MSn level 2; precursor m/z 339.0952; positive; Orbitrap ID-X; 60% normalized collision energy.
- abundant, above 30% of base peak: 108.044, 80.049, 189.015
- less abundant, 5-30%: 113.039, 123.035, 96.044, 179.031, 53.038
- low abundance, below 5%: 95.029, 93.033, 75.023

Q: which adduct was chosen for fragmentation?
[M+H]+
Formula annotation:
C16H13F3N2O3
Top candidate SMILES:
O=C(c1ccc(OC(F)(F)F)cc1)N1CCOc2ncccc2C1
